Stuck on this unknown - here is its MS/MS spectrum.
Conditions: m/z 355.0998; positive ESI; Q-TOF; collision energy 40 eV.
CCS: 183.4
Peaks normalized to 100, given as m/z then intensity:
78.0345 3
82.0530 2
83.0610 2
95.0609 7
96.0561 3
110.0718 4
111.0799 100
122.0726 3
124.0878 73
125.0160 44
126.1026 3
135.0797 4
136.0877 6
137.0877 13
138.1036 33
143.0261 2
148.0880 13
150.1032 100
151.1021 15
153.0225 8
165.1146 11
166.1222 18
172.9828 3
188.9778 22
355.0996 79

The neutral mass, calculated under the [M+H]+ assumption, is 355.0998 - 1.0073 = 354.0925 Da.
Formula: C15H19ClN4O2S, +2.3 ppm, RDBE 8 (one of 119 candidates at 10 ppm).
How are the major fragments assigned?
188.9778 C7H6ClO2S+, loss of C8H14N4
150.1032 C8H12N3+, loss of C7H8ClNO2S
138.1036 C7H12N3+, loss of C8H8ClNO2S
125.0160 C7H6Cl+, loss of C8H14N4O2S; chlorobenzyl
124.0878 C6H10N3+, loss of C9H10ClNO2S
Bond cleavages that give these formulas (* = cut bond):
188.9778 *S(=O)(=O)c1ccc(C)c(Cl)c1
150.1032 *C1CCc2nc(CC)nn2C1
138.1036 *CCc1nc(CC)nn1C*
125.0160 *c1ccc(C)c(Cl)c1
Identity: 3-chloro-N-{2-ethyl-5H,6H,7H,8H-[1,2,4]triazolo[1,5-a]pyridin-6-yl}-4-methylbenzene-1-sulfonamide, C15H19ClN4O2S, structure CCc1nc2n(n1)CC(NS(=O)(=O)c1ccc(C)c(Cl)c1)CC2.
